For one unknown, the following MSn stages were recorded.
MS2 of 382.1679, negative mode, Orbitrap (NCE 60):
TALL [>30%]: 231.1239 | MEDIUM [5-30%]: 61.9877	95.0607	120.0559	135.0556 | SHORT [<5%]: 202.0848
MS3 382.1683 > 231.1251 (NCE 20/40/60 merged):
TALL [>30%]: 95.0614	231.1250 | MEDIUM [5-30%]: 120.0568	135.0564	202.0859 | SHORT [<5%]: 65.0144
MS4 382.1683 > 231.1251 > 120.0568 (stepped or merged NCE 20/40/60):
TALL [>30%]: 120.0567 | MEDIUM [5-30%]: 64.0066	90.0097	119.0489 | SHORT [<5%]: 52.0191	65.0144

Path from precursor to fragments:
C20H21FN5O2- -(C8H6FNO)-> C12H15N4O-
1. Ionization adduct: [M-H]-
2. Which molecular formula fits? C20H22FN5O2
3. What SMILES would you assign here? CCCc1cc(=O)n(CC(=O)Nc2cccc(F)c2)c(-n2nc(C)cc2C)n1
